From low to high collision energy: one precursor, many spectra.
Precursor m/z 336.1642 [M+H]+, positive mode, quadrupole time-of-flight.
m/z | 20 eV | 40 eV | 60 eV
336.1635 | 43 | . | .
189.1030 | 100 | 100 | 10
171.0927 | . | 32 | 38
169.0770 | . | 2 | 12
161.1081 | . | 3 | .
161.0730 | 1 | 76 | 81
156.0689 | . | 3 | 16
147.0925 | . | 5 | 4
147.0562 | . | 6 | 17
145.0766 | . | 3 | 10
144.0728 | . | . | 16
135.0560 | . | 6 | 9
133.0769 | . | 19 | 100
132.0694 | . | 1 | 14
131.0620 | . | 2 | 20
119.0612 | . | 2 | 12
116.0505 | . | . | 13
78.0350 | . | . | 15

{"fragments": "189.1030 C11H13N2O+; 147.0562 C8H7N2O+", "formula": "C16H19F2N5O", "smiles": "O=C(Nc1cnn(CC(F)F)c1)c1cccnc1N1CCCCC1"}
